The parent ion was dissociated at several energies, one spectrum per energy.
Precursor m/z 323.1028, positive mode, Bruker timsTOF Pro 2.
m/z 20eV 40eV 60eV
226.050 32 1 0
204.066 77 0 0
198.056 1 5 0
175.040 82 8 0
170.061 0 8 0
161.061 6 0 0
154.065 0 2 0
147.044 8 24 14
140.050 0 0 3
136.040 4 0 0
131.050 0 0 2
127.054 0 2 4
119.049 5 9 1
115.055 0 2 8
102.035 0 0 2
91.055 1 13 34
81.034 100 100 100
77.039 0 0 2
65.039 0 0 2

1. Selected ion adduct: [M+H]+
2. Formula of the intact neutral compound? C18H14N2O4
3. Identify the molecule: 3-[(3-cyanophenoxy)methyl]-N-[(furan-2-yl)methyl]furan-2-carboxamide
4. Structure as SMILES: N#Cc1cccc(OCc2ccoc2C(=O)NCc2ccco2)c1
